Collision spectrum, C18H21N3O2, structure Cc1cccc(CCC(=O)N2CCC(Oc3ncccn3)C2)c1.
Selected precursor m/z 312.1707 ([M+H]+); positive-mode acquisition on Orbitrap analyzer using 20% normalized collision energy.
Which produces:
MAJOR, >30% | 70.065 [C4H8N+]
MODERATE, 5-30% | 216.138 [C14H18NO+], 312.171 [C18H22N3O2+], 97.039 [C4H5N2O+]
